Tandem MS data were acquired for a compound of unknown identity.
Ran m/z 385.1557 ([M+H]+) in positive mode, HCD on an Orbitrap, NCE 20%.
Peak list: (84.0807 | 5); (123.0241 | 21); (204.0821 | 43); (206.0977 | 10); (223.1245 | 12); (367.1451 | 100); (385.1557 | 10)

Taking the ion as [M+H]+, the neutral mass is 385.1557 - 1.0073 = 384.1484 Da.
Accurate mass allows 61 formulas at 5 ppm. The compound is C21H21FN2O4 (-0.3 ppm, 12 rings plus double bonds).
Key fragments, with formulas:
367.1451 C21H20FN2O3+, loss of water (H2O)
223.1245 C12H16FN2O+, loss of C9H6O3
206.0977 C12H13FNO+, loss of C9H9NO3
204.0821 C12H11FNO+, loss of C9H11NO3
123.0241 C7H4FO+, loss of C14H18N2O3
84.0807 C5H10N+, loss of C16H12FNO4; tetrahydropyridinium (piperidine type)
Possible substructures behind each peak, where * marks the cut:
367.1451 *C(=O)c1cccc(CC(=O)NC2CCN(C(=O)c3ccccc3F)CC2)c1
223.1245 *NC1CCN(C(=O)c2ccccc2F)CC1
206.0977 *C1CCN(C(=O)c2ccccc2F)CC1
204.0821 *C1CCN(C(=O)c2ccccc2F)CC1
Hence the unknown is O=C(Cc1cccc(C(=O)O)c1)NC1CCN(C(=O)c2ccccc2F)CC1, corresponding to C21H21FN2O4.
